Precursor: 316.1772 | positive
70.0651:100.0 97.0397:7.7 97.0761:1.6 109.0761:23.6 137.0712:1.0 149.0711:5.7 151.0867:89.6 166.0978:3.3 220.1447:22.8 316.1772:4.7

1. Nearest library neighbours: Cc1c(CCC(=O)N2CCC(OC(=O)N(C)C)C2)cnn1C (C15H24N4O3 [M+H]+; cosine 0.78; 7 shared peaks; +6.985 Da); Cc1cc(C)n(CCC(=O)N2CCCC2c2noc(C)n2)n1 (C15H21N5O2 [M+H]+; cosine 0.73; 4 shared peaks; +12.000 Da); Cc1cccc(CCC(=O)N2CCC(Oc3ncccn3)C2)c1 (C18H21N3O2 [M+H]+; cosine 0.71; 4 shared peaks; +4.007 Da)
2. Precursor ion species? [M+H]+
3. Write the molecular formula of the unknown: C16H21N5O2
4. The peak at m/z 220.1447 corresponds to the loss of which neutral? C4H4N2O
5. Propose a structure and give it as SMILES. Cc1n[nH]c(C)c1CCC(=O)N1CCC(Oc2cccnn2)C1
6. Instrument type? Orbitrap ID-X
7. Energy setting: NCE 30%
